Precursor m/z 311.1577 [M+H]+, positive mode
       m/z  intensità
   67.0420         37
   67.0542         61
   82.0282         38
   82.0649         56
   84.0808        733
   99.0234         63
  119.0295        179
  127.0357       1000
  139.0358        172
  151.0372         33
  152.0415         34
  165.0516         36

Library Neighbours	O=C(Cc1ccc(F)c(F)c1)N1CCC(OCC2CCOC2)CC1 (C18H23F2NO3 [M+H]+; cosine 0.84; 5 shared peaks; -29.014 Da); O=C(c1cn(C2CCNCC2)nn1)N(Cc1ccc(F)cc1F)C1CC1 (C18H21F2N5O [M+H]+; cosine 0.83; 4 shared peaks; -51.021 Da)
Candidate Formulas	C16H20F2N2O2 (+3.7 ppm), C13H27ClN2O2S (+7.2 ppm), C19H19FN2O (+7.4 ppm), C15H22N2O5 (-7.9 ppm); 29 CHNOPSFCl formulas within 10 ppm
Formula	C16H20F2N2O2
Fragments	139.0358 C8H5F2+; 127.0357 C7H5F2+; 119.0295 C8H4F+; 84.0808 C5H10N+; 82.0649 C5H8N+; 82.0282 C4H4NO+; 67.0542 C5H7+; 67.0420 C4H5N+
Groups	alcohol, urea, benzene ring, piperidine, aryl fluoride
Smiles	O=C(NCC1(c2ccc(F)cc2F)CC1)N1CCCC(O)C1
Instrument	Bruker timsTOF Pro 2
Collision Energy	60 eV
Ccs	168.0
